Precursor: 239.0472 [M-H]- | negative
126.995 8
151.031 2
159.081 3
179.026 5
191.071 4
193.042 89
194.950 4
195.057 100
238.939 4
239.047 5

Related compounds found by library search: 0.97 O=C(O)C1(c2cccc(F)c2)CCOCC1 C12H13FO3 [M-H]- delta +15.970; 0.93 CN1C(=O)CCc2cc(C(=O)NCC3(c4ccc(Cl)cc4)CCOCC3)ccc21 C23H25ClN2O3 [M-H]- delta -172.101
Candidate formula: C12H13ClO3
What's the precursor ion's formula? C12H12ClO3-
Fragment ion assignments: 195.057 C11H12ClO-, 193.042 C11H10ClO-, 191.071 C11H11O3-, 179.026 C10H8ClO-
Structure, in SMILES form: O=C(O)C1(c2ccc(Cl)cc2)CCOCC1
Which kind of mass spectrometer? Orbitrap ID-X
Energy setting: NCE 15%
